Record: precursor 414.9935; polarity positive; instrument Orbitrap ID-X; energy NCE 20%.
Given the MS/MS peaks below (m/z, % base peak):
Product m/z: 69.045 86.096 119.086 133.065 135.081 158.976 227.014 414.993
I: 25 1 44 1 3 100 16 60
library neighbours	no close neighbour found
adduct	[M+H]+
formula	C18H14Cl4N2O
precursor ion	C18H15Cl4N2O+
fragments	227.014 C10H9Cl2N2+, 158.976 C7H5Cl2+, 69.045 C3H5N2+
name	Isoconazole
smiles	Clc1ccc(C(Cn2ccnc2)OCc2c(Cl)cccc2Cl)c(Cl)c1
